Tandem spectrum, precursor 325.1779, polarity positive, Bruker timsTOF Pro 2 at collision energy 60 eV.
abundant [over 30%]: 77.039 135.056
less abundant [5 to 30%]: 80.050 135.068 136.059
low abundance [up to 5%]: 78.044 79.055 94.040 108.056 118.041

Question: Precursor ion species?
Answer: [M+H]+
Question: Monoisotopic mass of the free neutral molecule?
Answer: 324.1699
Question: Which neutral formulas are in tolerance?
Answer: C15H29ClO5 (+0.8 ppm), C14H29O6P (+1.4 ppm), C17H20N6O (+2.4 ppm), C9H24N8O3S (+4.4 ppm), C12H20F4N6 (+6.4 ppm); 35 CHNOPSFCl formulas within 10 ppm
Question: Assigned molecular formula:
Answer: C17H20N6O
Question: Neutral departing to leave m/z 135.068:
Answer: C11H14N2O
Question: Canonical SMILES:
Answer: CC(C)(C)n1nc(C(=O)Nc2ccnc3ccnn23)cc1C1CC1
